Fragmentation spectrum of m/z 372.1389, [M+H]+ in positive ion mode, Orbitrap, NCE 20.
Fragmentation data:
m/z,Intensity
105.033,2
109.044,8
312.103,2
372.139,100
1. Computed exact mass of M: 371.1322
2. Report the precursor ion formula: C24H19FNO2+
3. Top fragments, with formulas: 109.044 C7H6F+
4. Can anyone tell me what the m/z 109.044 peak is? C7H6F+
5. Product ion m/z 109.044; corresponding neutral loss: C17H13NO2
6. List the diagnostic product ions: 109.044 = fluorobenzyl, 105.033 = benzoyl
7. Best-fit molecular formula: C24H18FNO2
8. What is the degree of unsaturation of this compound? 16
9. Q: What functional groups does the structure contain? ketone, benzene ring, pyridine, aryl fluoride
10. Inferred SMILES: Cc1ccc2c(c1)c(=O)c(C(=O)c1ccccc1)cn2Cc1ccccc1F
